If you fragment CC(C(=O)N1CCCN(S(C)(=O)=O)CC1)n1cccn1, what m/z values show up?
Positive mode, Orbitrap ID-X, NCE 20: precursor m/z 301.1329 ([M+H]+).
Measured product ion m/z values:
95.060|6
179.085|12
205.101|6
233.096|17
301.133|100
